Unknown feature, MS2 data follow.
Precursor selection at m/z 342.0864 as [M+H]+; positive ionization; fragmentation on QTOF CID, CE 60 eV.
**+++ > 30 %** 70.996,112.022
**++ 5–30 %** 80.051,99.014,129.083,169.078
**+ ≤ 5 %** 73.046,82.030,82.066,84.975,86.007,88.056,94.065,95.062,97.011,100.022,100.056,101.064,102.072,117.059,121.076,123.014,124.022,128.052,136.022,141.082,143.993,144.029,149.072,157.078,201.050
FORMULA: C13H16FN5OS2
GROUPS: amide, tertiary amine, pyrrolidine, thiazole
SMILES: Cc1nc(CN2CC(F)CC2CNC(=O)c2cnns2)cs1
